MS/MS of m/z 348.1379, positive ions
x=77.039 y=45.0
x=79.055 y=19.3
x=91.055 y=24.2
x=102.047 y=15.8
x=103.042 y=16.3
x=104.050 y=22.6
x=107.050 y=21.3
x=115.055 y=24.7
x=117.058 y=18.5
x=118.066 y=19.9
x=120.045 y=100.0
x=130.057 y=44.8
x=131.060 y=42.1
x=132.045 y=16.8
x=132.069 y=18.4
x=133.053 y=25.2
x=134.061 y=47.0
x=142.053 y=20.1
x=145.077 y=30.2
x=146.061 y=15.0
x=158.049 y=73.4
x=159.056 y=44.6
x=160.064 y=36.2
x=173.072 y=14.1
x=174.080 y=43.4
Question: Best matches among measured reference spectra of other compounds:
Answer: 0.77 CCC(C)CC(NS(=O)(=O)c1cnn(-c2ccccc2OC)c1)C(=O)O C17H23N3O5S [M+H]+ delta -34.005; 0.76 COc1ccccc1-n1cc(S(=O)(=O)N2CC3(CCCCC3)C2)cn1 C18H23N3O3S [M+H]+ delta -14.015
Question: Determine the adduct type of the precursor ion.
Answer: [M+H]+
Question: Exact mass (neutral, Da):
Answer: 347.1304
Question: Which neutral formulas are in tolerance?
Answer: C17H21N3O3S (+0.8 ppm), C9H17F4N7O3 (-6.6 ppm), C11H21ClF3N5O2 (-8.5 ppm); 69 CHNOPSFCl formulas within 10 ppm
Question: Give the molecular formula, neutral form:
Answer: C17H21N3O3S
Question: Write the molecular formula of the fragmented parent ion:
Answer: C17H22N3O3S+
Question: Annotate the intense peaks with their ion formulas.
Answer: 174.080 C10H10N2O+, 160.064 C9H8N2O+, 159.056 C9H7N2O+, 131.060 C8H7N2+, 77.039 C6H5+
Question: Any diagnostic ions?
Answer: 77.039 = phenyl
Question: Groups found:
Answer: methoxy, sulfonamide, benzene ring, pyrrolidine, pyrazole
Question: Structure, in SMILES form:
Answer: c1nn(-c2ccccc2OC)cc1S(=O)(=O)N1CCC2(CCC2)C1
Question: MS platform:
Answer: Bruker timsTOF Pro 2
Question: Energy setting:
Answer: 60 eV
Question: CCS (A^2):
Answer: 186.0
